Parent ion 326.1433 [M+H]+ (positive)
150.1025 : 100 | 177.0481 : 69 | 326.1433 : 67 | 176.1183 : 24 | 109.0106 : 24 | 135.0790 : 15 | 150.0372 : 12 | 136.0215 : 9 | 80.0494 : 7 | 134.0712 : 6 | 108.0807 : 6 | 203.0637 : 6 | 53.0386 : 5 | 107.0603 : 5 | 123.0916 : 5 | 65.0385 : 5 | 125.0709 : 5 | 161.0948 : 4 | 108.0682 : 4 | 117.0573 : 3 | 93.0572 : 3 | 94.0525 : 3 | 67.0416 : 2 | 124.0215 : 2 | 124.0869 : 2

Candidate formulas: C17H19N5S (-0.3 ppm), C13H22ClF2N3O2 (-2.6 ppm), C19H20ClN3 (+4.5 ppm); 20 CHNOPSFCl formulas within 5 ppm. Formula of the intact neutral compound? C17H19N5S. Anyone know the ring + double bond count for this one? 11. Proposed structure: CCc1cnc(N2CCN(c3nc4ccccc4s3)CC2)nc1. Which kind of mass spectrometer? Orbitrap ID-X, MSn scans merged into one pseudo-MS2. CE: stepped or merged NCE 20/40/45/60.
